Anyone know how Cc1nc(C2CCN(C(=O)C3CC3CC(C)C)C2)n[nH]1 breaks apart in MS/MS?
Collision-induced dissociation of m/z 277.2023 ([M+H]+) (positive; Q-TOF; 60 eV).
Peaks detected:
strong (>30%): 124.0872
medium (5-30%): 96.0563 110.0718 84.0565 151.0984 153.1137 122.0719
weak (<5%): 91.0549
CCS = 170.1
